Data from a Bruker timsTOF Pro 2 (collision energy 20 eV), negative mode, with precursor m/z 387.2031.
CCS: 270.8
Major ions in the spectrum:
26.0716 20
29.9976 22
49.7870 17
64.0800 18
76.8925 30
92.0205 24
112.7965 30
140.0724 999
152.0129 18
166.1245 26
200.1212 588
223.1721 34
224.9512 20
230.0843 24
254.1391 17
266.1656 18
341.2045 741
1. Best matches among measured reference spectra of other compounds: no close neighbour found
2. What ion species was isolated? [M+HCOO]-
3. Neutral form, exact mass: 342.2056
4. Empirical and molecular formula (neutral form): C19H26N4O2
5. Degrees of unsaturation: 9
6. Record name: 1-[(1R,2R)-2-hydroxycyclohexyl]-3-[3-phenyl-1-(propan-2-yl)-1H-pyrazol-5-yl]urea
7. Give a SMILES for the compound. CC(C)n1nc(-c2ccccc2)cc1NC(=O)NC1CCCCC1O
